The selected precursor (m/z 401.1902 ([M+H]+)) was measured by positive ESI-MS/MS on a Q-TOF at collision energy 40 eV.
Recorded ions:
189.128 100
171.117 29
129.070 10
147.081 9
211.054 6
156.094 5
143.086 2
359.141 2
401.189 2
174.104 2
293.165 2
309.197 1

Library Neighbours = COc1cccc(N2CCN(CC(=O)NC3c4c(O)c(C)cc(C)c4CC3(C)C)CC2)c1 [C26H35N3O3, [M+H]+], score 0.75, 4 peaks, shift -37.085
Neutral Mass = 400.1821
Formula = C22H28N2O3S
Fragments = 189.128 C13H17O+; 171.117 C13H15+; 129.070 C10H9+
Smiles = CC(C)c1ccc(C(=O)Nc2ccc(N3CCCS3(=O)=O)cc2)c(C(C)C)c1
Name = N-[4-(1,1-dioxo-1lambda6,2-thiazolidin-2-yl)phenyl]-2,4-bis(propan-2-yl)benzamide
